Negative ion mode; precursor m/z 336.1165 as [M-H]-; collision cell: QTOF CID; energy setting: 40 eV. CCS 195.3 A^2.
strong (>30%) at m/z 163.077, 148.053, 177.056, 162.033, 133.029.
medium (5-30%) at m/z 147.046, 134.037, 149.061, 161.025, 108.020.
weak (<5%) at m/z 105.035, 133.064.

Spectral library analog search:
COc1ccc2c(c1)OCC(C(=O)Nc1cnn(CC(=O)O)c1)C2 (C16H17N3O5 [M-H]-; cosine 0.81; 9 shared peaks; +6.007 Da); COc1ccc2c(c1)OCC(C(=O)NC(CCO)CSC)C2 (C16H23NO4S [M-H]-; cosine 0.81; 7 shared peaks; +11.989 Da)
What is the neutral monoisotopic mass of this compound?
337.1238
Which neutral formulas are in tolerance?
C16H17F2N3O3 (-0.1 ppm), C8H21F2N5O5S (+1.9 ppm), C15H25Cl2NO3 (+7.8 ppm); 60 CHNOPSFCl formulas within 10 ppm
Which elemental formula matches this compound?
C16H17F2N3O3
Key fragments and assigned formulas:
177.056 C10H9O3-; 163.077 C10H11O2-; 133.029 C8H5O2-
Structure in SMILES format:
COc1ccc2c(c1)OCC(C(=O)Nc1cnn(CC(F)F)c1)C2
Known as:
N-[1-(2,2-difluoroethyl)-1H-pyrazol-4-yl]-7-methoxy-3,4-dihydro-2H-1-benzopyran-3-carboxamide
